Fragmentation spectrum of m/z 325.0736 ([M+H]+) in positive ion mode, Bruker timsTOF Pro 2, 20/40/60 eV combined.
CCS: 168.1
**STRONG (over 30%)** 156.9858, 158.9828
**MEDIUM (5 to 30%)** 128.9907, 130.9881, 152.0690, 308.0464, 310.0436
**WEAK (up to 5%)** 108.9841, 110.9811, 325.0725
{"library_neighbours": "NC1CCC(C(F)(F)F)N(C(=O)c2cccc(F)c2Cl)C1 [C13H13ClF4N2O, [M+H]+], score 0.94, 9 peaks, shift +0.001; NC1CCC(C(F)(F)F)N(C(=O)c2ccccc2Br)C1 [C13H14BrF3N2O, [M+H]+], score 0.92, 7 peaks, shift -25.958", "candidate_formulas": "C13H13ClF4N2O (+3.3 ppm), C10H10FN8O2P (+4.6 ppm), C11H18ClN2O5P (+6.6 ppm), C10H17ClF4N2OS (-7.1 ppm); 92 CHNOPSFCl formulas within 10 ppm", "formula": "C13H13ClF4N2O", "fragments": "308.0464 C13H11ClF4NO+, 156.9858 C7H3ClFO+, 152.0690 C6H9F3N+, 128.9907 C6H3ClF+, 108.9841 C6H2Cl+", "neutral_losses": "H3N (ammonia) to 308.0464", "smiles": "c1(F)cc(Cl)ccc1C(=O)N1CC(N)CCC1C(F)(F)F"}
